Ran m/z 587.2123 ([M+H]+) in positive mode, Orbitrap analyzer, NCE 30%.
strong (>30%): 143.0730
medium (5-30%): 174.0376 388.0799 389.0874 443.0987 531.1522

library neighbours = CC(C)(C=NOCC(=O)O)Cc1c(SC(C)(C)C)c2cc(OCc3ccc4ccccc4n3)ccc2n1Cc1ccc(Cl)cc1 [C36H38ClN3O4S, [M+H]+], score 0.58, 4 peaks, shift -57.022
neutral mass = 586.2057
candidate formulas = C21H44FO11PS2 (+0.6 ppm), C34H35ClN2O3S (-1.1 ppm), C22H32FN8O8P (-2.5 ppm), C26H42Cl2FO7P (+3.6 ppm); 354 CHNOPSFCl formulas within 5 ppm
formula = C34H35ClN2O3S
class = Quinolines and derivatives
name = Quiflapon
smiles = CC(C)(C)Sc1c(CC(C)(C)C(=O)O)n(Cc2ccc(Cl)cc2)c2ccc(OCc3ccc4ccccc4n3)cc12
